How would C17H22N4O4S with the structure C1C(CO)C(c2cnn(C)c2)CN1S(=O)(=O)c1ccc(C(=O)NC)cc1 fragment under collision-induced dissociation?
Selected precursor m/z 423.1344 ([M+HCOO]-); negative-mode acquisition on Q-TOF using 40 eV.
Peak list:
strong | 213.034
medium | 149.072, 198.023, 377.129, 156.013
weak | 150.055, 225.034, 347.120, 134.060, 92.050
CCS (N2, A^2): 185.7
